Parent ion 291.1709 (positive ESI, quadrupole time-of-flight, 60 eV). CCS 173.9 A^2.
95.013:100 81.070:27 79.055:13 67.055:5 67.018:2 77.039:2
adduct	[M+H]+
formula	C16H22N2O3
precursor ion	C16H23N2O3+
smiles	CC(NC(=O)CNC(=O)c1ccoc1)C1CC2CCC1C2
